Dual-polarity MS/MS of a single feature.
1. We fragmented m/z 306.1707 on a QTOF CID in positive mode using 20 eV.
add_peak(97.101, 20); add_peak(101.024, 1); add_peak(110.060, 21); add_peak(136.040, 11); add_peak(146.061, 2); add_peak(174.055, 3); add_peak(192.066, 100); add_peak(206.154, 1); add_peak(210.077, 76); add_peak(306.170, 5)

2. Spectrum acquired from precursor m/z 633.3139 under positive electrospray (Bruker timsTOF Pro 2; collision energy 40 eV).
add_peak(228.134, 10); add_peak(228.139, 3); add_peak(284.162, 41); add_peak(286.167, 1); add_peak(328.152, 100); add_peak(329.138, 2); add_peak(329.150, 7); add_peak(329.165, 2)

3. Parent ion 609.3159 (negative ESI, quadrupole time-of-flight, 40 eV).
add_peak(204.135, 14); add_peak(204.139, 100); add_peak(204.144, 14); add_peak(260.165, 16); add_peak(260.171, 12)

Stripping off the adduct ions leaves 305.1634 from 306.1707 as [M+H]+; 305.1623 from 633.3139 as [2M+Na]+; 305.1616 from 609.3159 as [2M-H]-.
1. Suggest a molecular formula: C17H23NO4
2. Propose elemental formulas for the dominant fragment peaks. from the [M+H]+ precursor, 210.077 C10H12NO4+, 192.066 C10H10NO3+, 136.040 C7H6NO2+, 110.060 C6H8NO+, 97.101 C7H13+
3. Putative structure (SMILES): CC(C(=O)O)C(=O)Nc1ccccc1OCC1CCCCC1
